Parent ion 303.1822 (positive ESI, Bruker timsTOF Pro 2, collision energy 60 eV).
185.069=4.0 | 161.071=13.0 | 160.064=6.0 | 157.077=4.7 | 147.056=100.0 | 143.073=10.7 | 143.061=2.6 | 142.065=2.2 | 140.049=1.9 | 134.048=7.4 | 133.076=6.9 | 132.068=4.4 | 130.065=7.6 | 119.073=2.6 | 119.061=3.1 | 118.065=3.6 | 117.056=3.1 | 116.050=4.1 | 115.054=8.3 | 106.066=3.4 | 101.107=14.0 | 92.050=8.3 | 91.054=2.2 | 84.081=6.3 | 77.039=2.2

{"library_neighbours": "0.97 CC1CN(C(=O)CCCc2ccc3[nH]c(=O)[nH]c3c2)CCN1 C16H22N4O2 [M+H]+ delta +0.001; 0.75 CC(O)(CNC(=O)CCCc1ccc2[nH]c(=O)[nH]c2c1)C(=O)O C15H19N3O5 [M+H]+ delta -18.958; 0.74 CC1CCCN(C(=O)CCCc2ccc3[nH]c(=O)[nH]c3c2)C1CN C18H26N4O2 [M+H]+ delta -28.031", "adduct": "[M+H]+", "formula": "C16H22N4O2", "fragments": "161.071 C9H9N2O+; 147.056 C8H7N2O+; 101.107 C5H13N2+", "smiles": "CC1CNCCN1C(=O)CCCc1ccc2[nH]c(=O)[nH]c2c1"}
